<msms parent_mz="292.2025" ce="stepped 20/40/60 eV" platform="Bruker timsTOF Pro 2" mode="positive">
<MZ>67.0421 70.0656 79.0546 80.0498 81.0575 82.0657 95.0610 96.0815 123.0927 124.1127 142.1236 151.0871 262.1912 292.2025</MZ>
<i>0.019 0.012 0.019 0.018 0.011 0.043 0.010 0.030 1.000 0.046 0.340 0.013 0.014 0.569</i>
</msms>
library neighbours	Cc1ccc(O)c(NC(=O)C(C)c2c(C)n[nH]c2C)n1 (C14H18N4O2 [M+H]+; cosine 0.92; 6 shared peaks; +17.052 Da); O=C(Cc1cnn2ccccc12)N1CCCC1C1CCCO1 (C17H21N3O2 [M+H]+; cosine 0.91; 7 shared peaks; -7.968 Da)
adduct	[M+H]+
candidate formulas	C16H25N3O2 (+1.9 ppm), C15H30ClNO2 (-4.4 ppm), C13H29N3O2S (-9.7 ppm); 8 CHNOPSFCl formulas within 10 ppm
formula	C16H25N3O2
groups	amide; pyrrolidine; pyrazole
smiles	Cc1n[nH]c(C)c1C(C)C(=O)N1CCCC1C1CCCO1
